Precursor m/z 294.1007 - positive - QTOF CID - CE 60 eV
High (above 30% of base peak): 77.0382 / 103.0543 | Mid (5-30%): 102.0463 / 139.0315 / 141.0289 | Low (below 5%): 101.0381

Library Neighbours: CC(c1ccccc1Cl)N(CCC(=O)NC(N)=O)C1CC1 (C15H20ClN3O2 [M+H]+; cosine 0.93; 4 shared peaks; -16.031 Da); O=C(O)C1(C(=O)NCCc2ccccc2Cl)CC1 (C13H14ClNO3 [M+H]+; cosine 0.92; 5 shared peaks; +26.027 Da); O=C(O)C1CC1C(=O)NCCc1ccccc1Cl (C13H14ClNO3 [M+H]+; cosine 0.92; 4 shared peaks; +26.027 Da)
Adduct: [M+H]+
Formula: C14H16ClN3O2
Fragments: 139.0315 C8H8Cl+; 103.0543 C8H7+; 102.0463 C8H6+; 77.0382 C6H5+
Smiles: Cc1noc(CCC(=O)NC(C)c2ccc(Cl)cc2)n1
